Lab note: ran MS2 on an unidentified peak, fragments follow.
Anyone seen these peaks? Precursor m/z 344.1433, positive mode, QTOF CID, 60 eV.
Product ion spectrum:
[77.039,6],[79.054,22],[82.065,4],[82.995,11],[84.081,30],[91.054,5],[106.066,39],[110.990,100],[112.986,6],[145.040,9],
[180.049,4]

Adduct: [M+H]+
Formula: C18H21N3O2S
Smiles: NC(=O)C(c1ccccc1)N1CCCN(C(=O)c2ccsc2)CC1
